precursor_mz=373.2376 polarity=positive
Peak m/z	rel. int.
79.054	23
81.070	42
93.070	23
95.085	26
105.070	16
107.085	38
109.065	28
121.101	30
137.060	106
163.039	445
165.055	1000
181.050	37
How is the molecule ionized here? [M+H]+
Possible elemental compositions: C14H34FN4O4P (+0.4 ppm), C23H32O4 (+0.7 ppm), C11H33ClN10S (+1.2 ppm), C18H33ClN4O2 (+3.0 ppm), C13H33FN6O3S (-4.2 ppm); 20 CHNOPSFCl formulas within 5 ppm
Formula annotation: C23H32O4
Give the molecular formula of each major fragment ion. 165.055 C9H9O3+, 163.039 C9H7O3+, 137.060 C8H9O2+, 107.085 C8H11+, 81.070 C6H9+
Inferred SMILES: CC(=CCc1c(O)cc(C)c(C=O)c1O)CCC1(C)C(C)CCC(=O)C1C
What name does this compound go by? LL-Z1272.Episilon
MS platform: Orbitrap ID-X
CE: 60% (normalized)
